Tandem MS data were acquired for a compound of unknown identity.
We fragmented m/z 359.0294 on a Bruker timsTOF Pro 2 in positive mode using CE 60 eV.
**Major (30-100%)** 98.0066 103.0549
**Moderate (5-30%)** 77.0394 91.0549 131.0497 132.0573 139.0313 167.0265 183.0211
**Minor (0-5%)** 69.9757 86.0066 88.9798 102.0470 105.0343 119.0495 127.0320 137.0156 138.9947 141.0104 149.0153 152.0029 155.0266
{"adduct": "[M+H]+", "formula": "C14H15ClN2O3S2", "smiles": "CC1Cc2cc(S(=O)(=O)N(C)Cc3nccs3)cc(Cl)c2O1"}
